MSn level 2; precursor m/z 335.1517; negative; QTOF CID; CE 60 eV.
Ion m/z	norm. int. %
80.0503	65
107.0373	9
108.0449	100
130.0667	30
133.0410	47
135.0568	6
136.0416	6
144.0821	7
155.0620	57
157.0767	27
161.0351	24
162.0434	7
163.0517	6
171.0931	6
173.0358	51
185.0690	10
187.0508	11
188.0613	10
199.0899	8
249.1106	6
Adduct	[M-H]-
Formula	C19H20N4O2
Smiles	Cc1ccc(C)c(-n2ncc(NC(=O)c3cc(C)nc(O)c3)c2C)c1
